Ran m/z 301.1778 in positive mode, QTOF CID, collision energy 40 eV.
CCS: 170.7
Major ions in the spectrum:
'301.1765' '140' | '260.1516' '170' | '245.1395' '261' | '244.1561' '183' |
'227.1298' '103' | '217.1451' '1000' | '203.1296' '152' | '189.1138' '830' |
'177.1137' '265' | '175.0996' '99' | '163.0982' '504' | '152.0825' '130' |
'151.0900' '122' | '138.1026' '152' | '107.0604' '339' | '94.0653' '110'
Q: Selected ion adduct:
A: [M+H]+
Q: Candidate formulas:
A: C15H20N6O (+2.2 ppm), C14H24F4O2 (-2.4 ppm), C14H24N2O5 (+6.7 ppm); 22 CHNOPSFCl formulas within 10 ppm
Q: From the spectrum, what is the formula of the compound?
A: C15H20N6O
Q: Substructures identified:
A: piperidine, pyrimidine
Q: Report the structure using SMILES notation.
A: Cc1noc(C2CCCN(c3cc(NC4CC4)ncn3)C2)n1
